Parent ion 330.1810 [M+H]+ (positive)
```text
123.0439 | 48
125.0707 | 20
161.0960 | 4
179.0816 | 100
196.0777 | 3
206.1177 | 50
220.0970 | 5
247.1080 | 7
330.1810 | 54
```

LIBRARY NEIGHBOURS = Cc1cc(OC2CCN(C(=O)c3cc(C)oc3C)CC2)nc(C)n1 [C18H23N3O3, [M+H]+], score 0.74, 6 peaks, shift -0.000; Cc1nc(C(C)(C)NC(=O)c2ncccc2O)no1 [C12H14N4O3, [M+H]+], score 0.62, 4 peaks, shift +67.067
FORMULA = C18H23N3O3
SMILES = O=c1cc(C(C)C)ncn1CC(=O)NCCc1cccc(OC)c1
INSTRUMENT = Orbitrap ID-X
COLLISION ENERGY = NCE 20
